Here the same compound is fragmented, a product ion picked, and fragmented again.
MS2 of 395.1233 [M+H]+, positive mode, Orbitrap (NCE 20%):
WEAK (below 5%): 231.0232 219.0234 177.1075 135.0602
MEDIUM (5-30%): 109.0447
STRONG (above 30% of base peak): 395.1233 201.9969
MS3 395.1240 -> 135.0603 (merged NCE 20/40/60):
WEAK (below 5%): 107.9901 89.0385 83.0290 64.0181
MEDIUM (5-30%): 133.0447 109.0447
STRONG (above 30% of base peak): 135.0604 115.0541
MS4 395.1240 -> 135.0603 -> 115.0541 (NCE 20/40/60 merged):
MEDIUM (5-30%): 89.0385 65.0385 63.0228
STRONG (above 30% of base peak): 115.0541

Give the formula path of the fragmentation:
C19H21F2N2O3S+ -(C10H13FN2O3S)-> C9H8F+ -(FH)-> C9H7+
Write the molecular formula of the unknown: C19H20F2N2O3S
Proposed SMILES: NS(=O)(=O)c1cc(C(=O)N2CCCCC2Cc2ccc(F)cc2)ccc1F
